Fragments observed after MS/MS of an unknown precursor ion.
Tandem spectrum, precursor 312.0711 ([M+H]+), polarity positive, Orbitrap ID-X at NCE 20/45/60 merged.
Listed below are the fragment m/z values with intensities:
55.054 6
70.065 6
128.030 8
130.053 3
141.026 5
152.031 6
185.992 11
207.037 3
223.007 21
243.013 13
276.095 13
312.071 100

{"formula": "C14H12ClF2N3O", "smiles": "O=c1c(Cl)c(N2CCCC2)cnn1-c1ccc(F)cc1F"}
